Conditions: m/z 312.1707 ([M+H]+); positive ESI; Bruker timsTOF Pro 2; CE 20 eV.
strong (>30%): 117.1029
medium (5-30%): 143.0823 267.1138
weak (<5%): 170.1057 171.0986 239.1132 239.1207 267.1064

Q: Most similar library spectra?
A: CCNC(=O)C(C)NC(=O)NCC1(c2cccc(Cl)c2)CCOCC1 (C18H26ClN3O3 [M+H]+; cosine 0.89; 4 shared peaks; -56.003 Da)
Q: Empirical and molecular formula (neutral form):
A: C15H22FN3O3
Q: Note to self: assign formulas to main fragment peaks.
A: 267.1138 C13H16FN2O3+; 143.0823 C6H11N2O2+; 117.1029 C5H13N2O+
Q: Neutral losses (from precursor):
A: C2H7N (dimethylamine or ethylamine) to 267.1138
Q: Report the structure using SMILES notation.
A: CCNC(=O)C(C)NC(=O)NC(C)COc1ccc(F)cc1
